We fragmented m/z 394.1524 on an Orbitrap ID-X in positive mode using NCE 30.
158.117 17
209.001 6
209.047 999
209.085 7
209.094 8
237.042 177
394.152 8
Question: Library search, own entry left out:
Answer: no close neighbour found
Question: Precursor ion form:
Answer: [M+H]+
Question: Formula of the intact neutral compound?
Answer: C19H24ClN3O4
Question: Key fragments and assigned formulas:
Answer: 237.042 C11H10ClN2O2+, 209.047 C10H10ClN2O+
Question: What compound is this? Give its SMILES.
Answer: CCOC(=O)C1CCCN(C(=O)CN2CCN(c3cccc(Cl)c3)C2=O)C1
